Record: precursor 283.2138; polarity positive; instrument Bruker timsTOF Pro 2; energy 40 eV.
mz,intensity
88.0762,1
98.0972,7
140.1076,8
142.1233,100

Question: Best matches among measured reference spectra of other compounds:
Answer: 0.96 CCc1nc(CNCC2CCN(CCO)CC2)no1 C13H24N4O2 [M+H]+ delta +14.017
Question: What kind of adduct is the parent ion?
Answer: [M+H]+
Question: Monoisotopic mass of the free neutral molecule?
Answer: 282.2056
Question: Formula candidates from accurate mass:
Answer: C11H27FN4O3 (-0.7 ppm), C14H26N4O2 (+3.4 ppm), C9H27ClN8 (+6.4 ppm), C9H24F2N8 (-9.5 ppm)
Question: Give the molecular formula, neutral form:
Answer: C14H26N4O2
Question: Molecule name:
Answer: 2-[4-({[(5-ethyl-1,2,4-oxadiazol-3-yl)methyl](methyl)amino}methyl)piperidin-1-yl]ethan-1-ol
Question: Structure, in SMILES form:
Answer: CCc1nc(CN(C)CC2CCN(CCO)CC2)no1
